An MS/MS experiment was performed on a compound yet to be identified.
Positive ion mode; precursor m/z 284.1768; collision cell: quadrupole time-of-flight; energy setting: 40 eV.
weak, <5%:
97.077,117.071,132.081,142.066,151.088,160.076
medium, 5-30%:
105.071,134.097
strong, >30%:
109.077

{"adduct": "[M+H]+", "neutral_mass": "283.1685", "precursor_ion": "C17H22N3O+", "fragments": "151.088 C8H11N2O+, 134.097 C9H12N+, 117.071 C9H9+, 109.077 C6H9N2+, 105.071 C8H9+", "formula": "C17H21N3O", "rdbe": "9", "groups": "amide; benzene ring; pyrazole", "smiles": "Cc1n[nH]c(C)c1CCC(=O)N1CCc2ccccc2C1"}
